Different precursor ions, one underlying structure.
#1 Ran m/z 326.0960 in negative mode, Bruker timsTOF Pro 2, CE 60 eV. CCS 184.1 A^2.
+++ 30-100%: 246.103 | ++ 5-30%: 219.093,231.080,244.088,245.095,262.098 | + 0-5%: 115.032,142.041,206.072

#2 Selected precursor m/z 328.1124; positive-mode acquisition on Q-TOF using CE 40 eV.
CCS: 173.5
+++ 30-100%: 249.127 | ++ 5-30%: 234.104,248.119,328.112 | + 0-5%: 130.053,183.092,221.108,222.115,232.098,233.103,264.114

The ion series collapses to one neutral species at 327.1033 from 326.0960 as [M-H]-, 327.1051 from 328.1124 as [M+H]+.
formula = C17H17N3O2S
fragments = from the [M-H]- precursor, 246.103 C16H12N3-; 219.093 C15H11N2-; 142.041 C8H4N3-
smiles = O=S(C)(=O)c1ccc2ncnc(Nc3cc(C)cc(C)c3)c2c1
